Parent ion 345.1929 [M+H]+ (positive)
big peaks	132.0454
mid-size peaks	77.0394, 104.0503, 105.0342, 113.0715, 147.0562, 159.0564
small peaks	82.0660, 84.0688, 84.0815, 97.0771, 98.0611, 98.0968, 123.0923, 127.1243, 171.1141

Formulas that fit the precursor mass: C18H24N4O3 (+2.3 ppm), C16H29N2O4P (-2.5 ppm), C18H32O2S2 (+3.6 ppm), C15H28ClF3N2O (+4.1 ppm), C12H26F2N4O5 (-4.4 ppm); 41 CHNOPSFCl formulas within 10 ppm. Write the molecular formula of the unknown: C18H24N4O3. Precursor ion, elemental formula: C18H25N4O3+. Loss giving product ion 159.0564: C9H18N2O2. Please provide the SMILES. CC(O)CN1CCN(C(=O)CCn2ncc(=O)c3ccccc32)CC1. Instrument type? Bruker timsTOF Pro 2. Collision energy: 60 eV. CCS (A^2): 174.1.
